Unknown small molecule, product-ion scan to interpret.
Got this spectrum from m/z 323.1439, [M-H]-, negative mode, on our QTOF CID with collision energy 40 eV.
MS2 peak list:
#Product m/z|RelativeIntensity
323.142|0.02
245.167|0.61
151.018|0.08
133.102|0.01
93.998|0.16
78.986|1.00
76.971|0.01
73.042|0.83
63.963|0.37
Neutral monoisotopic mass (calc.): 324.1508
Composition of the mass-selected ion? C16H23N2O3S-
Which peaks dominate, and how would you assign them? 245.167 C15H21N2O-, 78.986 CH3O2S-, 73.042 C2H5N2O-
m/z 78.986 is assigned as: CH3O2S-
Loss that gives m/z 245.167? CH2O2S
Molecular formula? C16H24N2O3S
Determine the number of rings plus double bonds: 6
What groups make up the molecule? amide; sulfonamide; benzene ring
Enter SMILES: C1Cc2ccc(C(C)C)cc2C(NC(=O)CNS(C)(=O)=O)C1
Structure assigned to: 2-methanesulfonamido-N-[(1R)-7-(propan-2-yl)-1,2,3,4-tetrahydronaphthalen-1-yl]acetamide
